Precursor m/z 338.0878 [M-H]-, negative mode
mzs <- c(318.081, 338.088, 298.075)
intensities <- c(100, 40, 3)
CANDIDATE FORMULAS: C14H12F3N5O2 (+2.3 ppm), C11H16ClF6N3 (+4.1 ppm), C14H15F2N5OS (-4.3 ppm), C16H15F2NO5 (+9.6 ppm), C13H20ClF2N3OS (-9.7 ppm); 74 CHNOPSFCl formulas within 10 ppm
FORMULA: C14H12F3N5O2
PRECURSOR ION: C14H11F3N5O2-
FRAGMENTS: 318.081 C14H10F2N5O2-
NEUTRAL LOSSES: FH (hydrogen fluoride) to 318.081
GROUPS: amide; benzene ring; imidazole; pyrazole; trifluoromethyl
SMILES: Cn1c(=O)[nH]c2cc(C(=O)Nc3ccn(CC(F)(F)F)n3)ccc21
NAME: 1-methyl-2-oxo-N-[1-(2,2,2-trifluoroethyl)-1H-pyrazol-3-yl]-2,3-dihydro-1H-1,3-benzodiazole-5-carboxamide
INSTRUMENT: Bruker timsTOF Pro 2
COLLISION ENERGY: 20 eV
CCS: 181.3
